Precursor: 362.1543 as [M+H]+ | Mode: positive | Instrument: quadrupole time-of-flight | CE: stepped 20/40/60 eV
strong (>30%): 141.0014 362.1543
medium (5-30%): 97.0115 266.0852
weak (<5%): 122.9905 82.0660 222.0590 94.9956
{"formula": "C18H23N3O3S", "smiles": "O=C(O)c1cc(CN2CCC(Cc3nc(C4CCC4)no3)CC2)cs1"}
